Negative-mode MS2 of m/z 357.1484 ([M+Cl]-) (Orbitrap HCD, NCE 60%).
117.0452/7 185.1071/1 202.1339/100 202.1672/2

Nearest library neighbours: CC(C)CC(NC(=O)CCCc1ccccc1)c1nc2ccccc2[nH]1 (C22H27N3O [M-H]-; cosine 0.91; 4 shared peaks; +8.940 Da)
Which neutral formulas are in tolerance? C9H20F2N10O (+0.1 ppm), C19H30S2 (+0.3 ppm), C19H22N4O (-1.1 ppm), C12H19FN10 (+3.7 ppm); 13 CHNOPSFCl formulas within 5 ppm
Which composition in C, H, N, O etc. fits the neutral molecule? C19H22N4O
What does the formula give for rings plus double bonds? 11
Tentative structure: CCC(C)C(NC(=O)Nc1ccccc1)c1nc2ccccc2[nH]1
